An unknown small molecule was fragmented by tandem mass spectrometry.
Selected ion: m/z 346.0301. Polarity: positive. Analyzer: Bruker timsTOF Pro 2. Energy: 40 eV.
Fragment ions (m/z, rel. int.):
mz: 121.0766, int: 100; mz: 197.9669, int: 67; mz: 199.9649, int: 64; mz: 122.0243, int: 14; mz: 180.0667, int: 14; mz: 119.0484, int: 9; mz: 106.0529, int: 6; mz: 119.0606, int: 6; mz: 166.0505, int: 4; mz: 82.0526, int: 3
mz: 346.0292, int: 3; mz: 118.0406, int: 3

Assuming [M+H]+, subtracting the adduct gives 346.0301 - 1.0073 = 345.0228 Da for the neutral.
Allowing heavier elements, C14H12BrN5O fits at +0.9 ppm (RDBE 11).
Main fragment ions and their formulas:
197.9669 C6H5BrN3+, loss of C8H8N2O
121.0766 C7H9N2+, loss of C7H4BrN3O
119.0606 C7H7N2+, loss of C7H6BrN3O
106.0529 C6H6N2+, loss of C8H7BrN3O
82.0526 C4H6N2+, loss of C10H7BrN3O
We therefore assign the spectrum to Brc1cncc(-c2noc(C3CCCc4nccn43)n2)c1, a compound of formula C14H12BrN5O.
